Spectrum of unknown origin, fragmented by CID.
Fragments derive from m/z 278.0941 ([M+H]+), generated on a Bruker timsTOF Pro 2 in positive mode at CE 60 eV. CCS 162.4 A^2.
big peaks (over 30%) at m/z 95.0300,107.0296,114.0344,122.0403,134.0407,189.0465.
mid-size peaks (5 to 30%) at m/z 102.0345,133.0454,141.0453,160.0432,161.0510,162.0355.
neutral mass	277.0863
precursor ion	C13H13FN3O3+
fragments	189.0465 C10H6FN2O+, 161.0510 C9H6FN2+, 160.0432 C9H5FN2+, 141.0453 C9H5N2+, 95.0300 C6H4F+
formula	C13H12FN3O3
rdbe	9
groups	carboxylic acid; amide; benzene ring; pyrazole; aryl fluoride
smiles	O=C(O)CCNC(=O)c1cnn(-c2ccccc2F)c1
